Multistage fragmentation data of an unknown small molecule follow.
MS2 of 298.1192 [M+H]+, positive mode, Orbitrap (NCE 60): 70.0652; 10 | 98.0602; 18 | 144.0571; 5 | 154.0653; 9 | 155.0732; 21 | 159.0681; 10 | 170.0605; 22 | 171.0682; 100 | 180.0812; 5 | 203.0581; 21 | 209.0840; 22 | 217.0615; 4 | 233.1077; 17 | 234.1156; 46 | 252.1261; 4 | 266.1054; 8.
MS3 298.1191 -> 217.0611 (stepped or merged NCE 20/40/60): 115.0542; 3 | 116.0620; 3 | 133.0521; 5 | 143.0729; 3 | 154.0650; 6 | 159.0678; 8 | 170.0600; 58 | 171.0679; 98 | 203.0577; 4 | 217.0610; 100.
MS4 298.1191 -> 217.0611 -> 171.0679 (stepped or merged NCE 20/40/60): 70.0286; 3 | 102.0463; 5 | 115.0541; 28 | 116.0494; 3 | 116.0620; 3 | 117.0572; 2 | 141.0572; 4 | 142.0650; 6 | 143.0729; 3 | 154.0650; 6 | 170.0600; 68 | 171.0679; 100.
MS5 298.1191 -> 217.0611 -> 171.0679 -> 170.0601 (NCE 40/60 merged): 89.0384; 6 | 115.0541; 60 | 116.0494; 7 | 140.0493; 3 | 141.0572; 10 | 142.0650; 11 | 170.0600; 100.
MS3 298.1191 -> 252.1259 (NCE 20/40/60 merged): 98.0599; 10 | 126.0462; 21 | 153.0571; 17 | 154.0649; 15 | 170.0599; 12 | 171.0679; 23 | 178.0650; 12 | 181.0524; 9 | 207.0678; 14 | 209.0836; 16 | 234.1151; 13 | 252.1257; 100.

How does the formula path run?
C16H16N3O3+ -(NO2)-> C16H16N2O+
{"formula": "C16H15N3O3", "smiles": "CN(C)C=CC(=O)c1ccnc(-c2ccc([N+](=O)[O-])cc2)c1"}
